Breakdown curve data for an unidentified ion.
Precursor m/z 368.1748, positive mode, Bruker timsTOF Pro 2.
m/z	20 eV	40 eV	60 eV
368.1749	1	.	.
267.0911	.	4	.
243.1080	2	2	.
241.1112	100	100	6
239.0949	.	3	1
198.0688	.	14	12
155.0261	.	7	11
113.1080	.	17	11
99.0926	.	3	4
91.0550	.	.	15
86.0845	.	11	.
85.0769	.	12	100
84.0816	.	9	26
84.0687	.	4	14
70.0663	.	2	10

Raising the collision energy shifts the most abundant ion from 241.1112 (C12H18ClN2O+) to 85.0769 (C4H9N2+).
Ionization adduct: [M+H]+. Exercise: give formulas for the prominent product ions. 241.1112 C12H18ClN2O+, 198.0688 C10H13ClNO+, 155.0261 C8H8ClO+, 113.1080 C6H13N2+, 91.0550 C7H7+, 86.0845 C4H10N2+, 85.0769 C4H9N2+, 84.0816 C5H10N+. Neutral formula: C18H26ClN3O3. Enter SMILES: O=C(NC1CCOCC1)N1CCN(CCOc2ccccc2Cl)CC1.
